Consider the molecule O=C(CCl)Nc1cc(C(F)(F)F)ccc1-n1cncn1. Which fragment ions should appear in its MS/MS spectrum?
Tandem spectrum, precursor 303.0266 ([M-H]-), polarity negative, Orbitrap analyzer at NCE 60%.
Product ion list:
68.0248 100 / 185.0319 15 / 200.0433 43 / 210.0274 15
